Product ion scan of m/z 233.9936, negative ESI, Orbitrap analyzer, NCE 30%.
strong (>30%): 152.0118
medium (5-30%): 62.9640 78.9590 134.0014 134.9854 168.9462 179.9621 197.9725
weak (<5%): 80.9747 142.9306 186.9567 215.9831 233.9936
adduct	[M-H]-
formula	C3H11NO7P2
precursor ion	C3H10NO7P2-
diagnostic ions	78.9590 = metaphosphate
name	Pamidronic acid
smiles	NCCC(O)(P(=O)(O)O)P(=O)(O)O
